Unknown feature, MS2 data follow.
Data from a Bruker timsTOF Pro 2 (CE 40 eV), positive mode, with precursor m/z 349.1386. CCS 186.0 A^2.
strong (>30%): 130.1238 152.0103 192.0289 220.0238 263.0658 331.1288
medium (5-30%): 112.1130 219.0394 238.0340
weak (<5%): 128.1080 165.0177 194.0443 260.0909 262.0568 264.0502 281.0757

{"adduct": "[M+H]+", "formula": "C18H21FN2O2S", "smiles": "CCC1(C)CN(C(=O)Cc2nc(-c3ccc(F)cc3)cs2)CCO1"}
